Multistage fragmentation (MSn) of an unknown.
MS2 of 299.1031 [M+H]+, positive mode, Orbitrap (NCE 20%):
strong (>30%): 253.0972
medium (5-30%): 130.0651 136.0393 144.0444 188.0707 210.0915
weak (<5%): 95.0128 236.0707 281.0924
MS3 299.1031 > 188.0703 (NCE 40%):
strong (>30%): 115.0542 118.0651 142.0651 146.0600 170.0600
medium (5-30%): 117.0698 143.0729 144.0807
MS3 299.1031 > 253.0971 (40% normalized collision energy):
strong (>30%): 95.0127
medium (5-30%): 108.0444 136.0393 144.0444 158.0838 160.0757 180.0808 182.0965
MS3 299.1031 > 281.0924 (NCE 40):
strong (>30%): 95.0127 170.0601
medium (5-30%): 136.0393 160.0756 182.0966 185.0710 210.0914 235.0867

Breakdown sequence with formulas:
C16H15N2O4+ -(C5H5NO2)-> C11H10NO2+
C16H15N2O4+ -(CH2O2)-> C15H13N2O2+
C16H15N2O4+ -(H2O)-> C16H13N2O3+
formula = C16H14N2O4
smiles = O=C(NC(Cc1c[nH]c2ccccc12)C(=O)O)c1ccco1
